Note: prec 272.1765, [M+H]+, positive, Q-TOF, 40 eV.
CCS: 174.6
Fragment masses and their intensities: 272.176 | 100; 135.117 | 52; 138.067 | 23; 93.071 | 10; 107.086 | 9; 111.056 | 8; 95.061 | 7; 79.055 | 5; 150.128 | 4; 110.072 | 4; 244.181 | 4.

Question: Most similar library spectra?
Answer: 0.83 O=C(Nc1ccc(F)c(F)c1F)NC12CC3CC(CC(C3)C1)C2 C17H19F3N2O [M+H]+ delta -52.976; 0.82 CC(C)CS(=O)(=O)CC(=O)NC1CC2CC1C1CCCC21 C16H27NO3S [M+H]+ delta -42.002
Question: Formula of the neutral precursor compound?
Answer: C16H21N3O
Question: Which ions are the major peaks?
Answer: 150.128 C10H16N+, 138.067 C6H8N3O+, 135.117 C10H15+, 110.072 C5H8N3+, 107.086 C8H11+, 95.061 C5H7N2+, 93.071 C7H9+, 79.055 C6H7+
Question: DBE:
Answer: 8
Question: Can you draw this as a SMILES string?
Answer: Cc1nccc(C(=O)NC23CC4CC(CC(C4)C2)C3)n1
